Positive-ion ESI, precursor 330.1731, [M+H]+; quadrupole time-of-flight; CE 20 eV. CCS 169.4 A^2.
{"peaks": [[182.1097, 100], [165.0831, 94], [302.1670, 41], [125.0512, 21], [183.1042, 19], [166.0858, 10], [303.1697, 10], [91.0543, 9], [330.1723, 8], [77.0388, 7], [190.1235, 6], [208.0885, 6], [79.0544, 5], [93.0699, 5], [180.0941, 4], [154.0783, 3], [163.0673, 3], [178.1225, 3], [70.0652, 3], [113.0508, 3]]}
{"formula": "C17H20FN5O", "smiles": "C1(CCC#C)(CCC(=O)NC2CCN(c3ncccc3F)C2)N=N1", "name": "3-[3-(but-3-yn-1-yl)-3H-diazirin-3-yl]-N-[1-(3-fluoropyridin-2-yl)pyrrolidin-3-yl]propanamide"}
